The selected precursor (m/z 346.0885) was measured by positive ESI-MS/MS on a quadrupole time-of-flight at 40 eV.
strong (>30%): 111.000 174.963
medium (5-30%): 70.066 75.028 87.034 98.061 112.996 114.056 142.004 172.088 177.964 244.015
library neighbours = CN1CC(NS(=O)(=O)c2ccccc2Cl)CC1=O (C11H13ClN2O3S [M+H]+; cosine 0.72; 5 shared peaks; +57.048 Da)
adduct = [M+H]+
candidate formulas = C12H15N3O9 (+1.1 ppm), C15H20ClNO4S (+3.1 ppm), C14H20NO5PS (+3.6 ppm), C19H9F2N5 (-4.0 ppm), C12H16ClN5O5 (-8.0 ppm); 87 CHNOPSFCl formulas within 10 ppm
formula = C15H20ClNO4S
fragments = 174.963 C6H4ClO2S+, 114.056 C5H8NO2+, 111.000 C6H4Cl+, 98.061 C5H8NO+, 70.066 C4H8N+
smiles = CC(C)(C)OC(=O)C1CCN(S(=O)(=O)c2ccccc2Cl)C1
name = tert-butyl 1-(2-chlorobenzenesulfonyl)pyrrolidine-3-carboxylate
